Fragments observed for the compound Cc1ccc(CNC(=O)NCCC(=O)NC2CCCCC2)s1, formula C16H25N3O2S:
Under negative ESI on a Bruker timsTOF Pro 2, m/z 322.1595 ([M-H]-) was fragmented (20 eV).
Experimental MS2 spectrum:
> 30 %	152.108 [C9H14NO-] 169.043 [C7H9N2OS-] 169.135 [C9H17N2O-]
5–30 %	126.036 126.039 [C6H8NS-] 140.109 [C8H14NO-]
≤ 5 %	322.162 [C16H24N3O2S-]
